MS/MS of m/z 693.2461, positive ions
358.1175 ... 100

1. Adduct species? [2M+Na]+
2. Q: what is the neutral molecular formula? C19H17N3O3
3. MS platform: Bruker timsTOF Pro 2
4. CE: 40 eV
5. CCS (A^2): 270.2
